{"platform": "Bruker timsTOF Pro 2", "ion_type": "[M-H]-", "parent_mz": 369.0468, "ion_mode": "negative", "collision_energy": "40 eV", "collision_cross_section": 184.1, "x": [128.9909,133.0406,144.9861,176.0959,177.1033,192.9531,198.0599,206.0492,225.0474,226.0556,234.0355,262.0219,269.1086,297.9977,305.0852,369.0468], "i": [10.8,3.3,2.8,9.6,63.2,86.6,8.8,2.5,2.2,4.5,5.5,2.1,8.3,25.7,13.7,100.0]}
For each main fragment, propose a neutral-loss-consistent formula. 192.9531 C6H3ClFO2S-; 177.1033 C10H13N2O-; 128.9909 C6H3ClF-. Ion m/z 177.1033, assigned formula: C10H13N2O-. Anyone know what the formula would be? C16H16ClFN2O3S. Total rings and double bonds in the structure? 9. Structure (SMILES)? CC(C)C(=O)Nc1ccc(NS(=O)(=O)c2ccc(F)c(Cl)c2)cc1.
